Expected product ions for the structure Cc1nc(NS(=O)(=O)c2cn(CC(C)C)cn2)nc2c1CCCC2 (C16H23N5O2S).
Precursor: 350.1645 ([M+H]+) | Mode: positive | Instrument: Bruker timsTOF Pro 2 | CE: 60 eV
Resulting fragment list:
MZ,abundance,annotation
162.104,1.000,C9H12N3+
135.080,0.712,
94.066,0.482,C6H8N+
148.088,0.321,C8H10N3+
121.077,0.202,C7H9N2+
130.991,0.140,C3H3N2O2S+
164.119,0.112,C9H14N3+
134.072,0.095,C7H8N3+
107.061,0.073,C6H7N2+
96.082,0.068,
